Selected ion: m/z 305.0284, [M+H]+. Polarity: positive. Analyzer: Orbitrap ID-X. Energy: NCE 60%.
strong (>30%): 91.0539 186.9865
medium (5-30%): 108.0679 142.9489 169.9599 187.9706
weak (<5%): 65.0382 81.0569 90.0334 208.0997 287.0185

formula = C14H13BrN2O
name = N-(5-bromo-6-methylpyridin-2-yl)-2-phenylacetamide
smiles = Cc1nc(NC(=O)Cc2ccccc2)ccc1Br
